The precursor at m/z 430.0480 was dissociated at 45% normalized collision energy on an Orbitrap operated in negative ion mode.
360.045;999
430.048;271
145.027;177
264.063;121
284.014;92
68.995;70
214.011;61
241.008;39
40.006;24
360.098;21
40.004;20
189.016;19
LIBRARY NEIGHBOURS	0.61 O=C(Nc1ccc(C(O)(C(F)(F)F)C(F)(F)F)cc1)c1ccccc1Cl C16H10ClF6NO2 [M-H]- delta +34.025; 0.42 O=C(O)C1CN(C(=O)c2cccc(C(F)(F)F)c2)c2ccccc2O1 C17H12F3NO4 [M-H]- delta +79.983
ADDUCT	[M-H]-
FORMULA	C17H10F9NO2
PRECURSOR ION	C17H9F9NO2-
FRAGMENTS	145.027 C7H4F3-, 68.995 CF3-
SMILES	N(C(=O)c1ccc(C(F)(F)F)cc1)c1ccc(C(O)(C(F)(F)F)C(F)(F)F)cc1
